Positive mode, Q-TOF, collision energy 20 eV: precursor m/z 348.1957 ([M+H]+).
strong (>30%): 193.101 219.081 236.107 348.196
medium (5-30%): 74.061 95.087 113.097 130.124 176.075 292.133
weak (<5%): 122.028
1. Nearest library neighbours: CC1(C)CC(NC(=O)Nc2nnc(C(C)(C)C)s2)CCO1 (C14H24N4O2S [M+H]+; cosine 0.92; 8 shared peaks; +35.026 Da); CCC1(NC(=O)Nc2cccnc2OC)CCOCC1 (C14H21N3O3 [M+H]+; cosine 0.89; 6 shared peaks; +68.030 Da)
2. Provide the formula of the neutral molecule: C15H29N3O4S
3. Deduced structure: CCS(=O)(=O)N1CCC(NC(=O)NC2CCOC(C)(C)C2)CC1
4. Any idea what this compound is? 1-(2,2-dimethyloxan-4-yl)-3-[1-(ethanesulfonyl)piperidin-4-yl]urea
